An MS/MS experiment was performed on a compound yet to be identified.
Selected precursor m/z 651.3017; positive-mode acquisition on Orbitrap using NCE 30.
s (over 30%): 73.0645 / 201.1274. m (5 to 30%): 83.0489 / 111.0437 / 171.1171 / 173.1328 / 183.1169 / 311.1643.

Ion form [M+H]+; neutral M computed as 651.3017 - 1.0073 = 650.2944.
360 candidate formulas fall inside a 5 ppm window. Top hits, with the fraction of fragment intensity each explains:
C43H39FN2O3 -0.1 ppm, 100%
C34H50O8S2 -0.4 ppm, 100%
C33H46O13 +0.9 ppm, 100%
Fragment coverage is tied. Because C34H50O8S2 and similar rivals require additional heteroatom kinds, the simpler C33H46O13 is chosen (+0.9 ppm; RDBE 11).
MS2 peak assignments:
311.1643 C20H23O3+, loss of C13H24O10
201.1274 C14H17O+, loss of C19H30O12
173.1328 C13H17+, loss of C20H30O13
171.1171 C13H15+, loss of C20H32O13
111.0437 C6H7O2+, loss of C27H40O11
83.0489 C5H7O+, loss of C28H40O12
73.0645 C4H9O+, loss of C29H38O12
Pretty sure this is Clerodendrin b acetate, C33H46O13, SMILES CCC(C)(OC(C)=O)C(=O)OC1C(OC(C)=O)CC2C(C)(C3CC4C=COC4O3)C(C)CC(OC(C)=O)C2(COC(C)=O)C12CO2.
The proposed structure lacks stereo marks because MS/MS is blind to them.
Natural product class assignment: Terpenoids / Diterpenoids
Organisms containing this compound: Volkameria inermis
